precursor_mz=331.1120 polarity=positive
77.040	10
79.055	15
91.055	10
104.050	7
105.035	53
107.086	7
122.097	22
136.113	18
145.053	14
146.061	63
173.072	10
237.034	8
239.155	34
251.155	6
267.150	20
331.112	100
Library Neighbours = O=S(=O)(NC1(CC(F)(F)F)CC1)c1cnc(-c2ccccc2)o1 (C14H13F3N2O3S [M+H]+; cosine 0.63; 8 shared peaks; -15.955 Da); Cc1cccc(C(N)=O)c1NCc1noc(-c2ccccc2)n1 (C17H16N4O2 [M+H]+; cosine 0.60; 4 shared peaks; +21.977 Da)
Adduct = [M+H]+
Neutral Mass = 330.1038
Candidate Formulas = C17H18N2O3S (+2.8 ppm), C14H22ClF3OS (+4.6 ppm), C16H21Cl2FN2 (-5.6 ppm), C19H16F2O3 (-6.1 ppm), C8H17F2N6O4P (+9.2 ppm); 74 CHNOPSFCl formulas within 10 ppm
Formula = C17H18N2O3S
Fragments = 237.034 C10H9N2O3S+, 146.061 C9H8NO+, 145.053 C9H7NO+, 122.097 C8H12N+, 107.086 C8H11+, 91.055 C7H7+, 79.055 C6H7+, 77.040 C6H5+
Smiles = O=S(=O)(c1cnc(-c2ccccc2)o1)N1CC2CC3CC2C1C3
Instrument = Bruker timsTOF Pro 2
Collision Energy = 40 eV
Ccs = 179.6
